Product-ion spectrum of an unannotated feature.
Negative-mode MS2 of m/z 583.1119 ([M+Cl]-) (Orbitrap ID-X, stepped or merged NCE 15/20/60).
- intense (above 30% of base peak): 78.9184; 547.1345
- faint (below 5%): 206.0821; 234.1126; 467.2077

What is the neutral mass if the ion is [M+Cl]-? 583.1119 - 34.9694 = 548.1425 Da.
Elemental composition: C28H29BrN4O3, +0.4 ppm, RDBE 16.
With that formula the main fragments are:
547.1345 C28H28BrN4O3-, loss of hydrogen chloride (ClH)
467.2077 C28H27N4O3-, loss of BrClH2
234.1126 C13H16NO3-, loss of C15H13BrClN3
78.9184 Br-, loss of C28H29ClN4O3; bromide
Matched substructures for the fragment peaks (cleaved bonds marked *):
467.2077 *C1=C(NC(Cc2ccc(Nc3nccc4ccncc34)cc2)C(=O)OCC)C2(CCCCC2)C1=O
234.1126 *C1=C(NC(*)C(=O)OCC)C2(CCCCC2)C1=O
Verdict: Zaurategrast ethyl ester, formula C28H29BrN4O3, SMILES c1cc(CC(NC2=C(Br)C(=O)C23CCCCC3)C(=O)OCC)ccc1Nc1nccc2ccncc12.
